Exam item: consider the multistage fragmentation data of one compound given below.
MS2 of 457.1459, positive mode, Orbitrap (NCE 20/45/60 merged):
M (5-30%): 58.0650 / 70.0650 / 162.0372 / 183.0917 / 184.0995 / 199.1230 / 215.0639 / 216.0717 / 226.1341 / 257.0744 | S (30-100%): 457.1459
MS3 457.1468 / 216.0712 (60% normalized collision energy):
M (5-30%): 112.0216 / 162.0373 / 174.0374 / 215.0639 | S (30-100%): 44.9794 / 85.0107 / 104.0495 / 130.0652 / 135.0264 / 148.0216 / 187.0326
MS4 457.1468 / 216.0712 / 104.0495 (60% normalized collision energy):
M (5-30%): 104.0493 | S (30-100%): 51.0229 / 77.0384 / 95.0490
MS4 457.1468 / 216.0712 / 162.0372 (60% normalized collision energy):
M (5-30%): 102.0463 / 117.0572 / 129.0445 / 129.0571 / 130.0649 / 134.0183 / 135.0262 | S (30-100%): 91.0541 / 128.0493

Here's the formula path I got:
C23H26ClN4O2S+, minus C11H14ClN2O2 gives C12H12N2S+, minus C5H6NS gives C7H6N+
C23H26ClN4O2S+, minus C11H14ClN2O2 gives C12H12N2S+, minus C3H4N gives C9H8NS+
adduct	[M+H]+
formula	C23H25ClN4O2S
smiles	COc1ccc(NC(=O)CSC2=NC3(CCN(C)CC3)N=C2c2ccccc2)cc1Cl
